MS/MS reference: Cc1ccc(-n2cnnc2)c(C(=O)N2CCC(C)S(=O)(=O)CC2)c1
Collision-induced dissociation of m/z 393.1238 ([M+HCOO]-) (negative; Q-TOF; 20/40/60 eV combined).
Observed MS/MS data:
90.9856	23	C2H3O2S-
131.0597	24
174.0698	3
188.0370	3	C7H10NO3S-
320.1090	3	C15H18N3O3S-
347.1196	100	C16H19N4O3S-
CCS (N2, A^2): 185.3
